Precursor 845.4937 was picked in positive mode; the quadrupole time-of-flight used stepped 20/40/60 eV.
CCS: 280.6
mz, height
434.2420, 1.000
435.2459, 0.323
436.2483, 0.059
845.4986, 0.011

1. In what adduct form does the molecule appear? [2M+Na]+
2. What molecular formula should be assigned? C24H33N3O3
3. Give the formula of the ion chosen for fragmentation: C48H66N6NaO6+
4. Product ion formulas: 434.2420 C24H33N3NaO3+
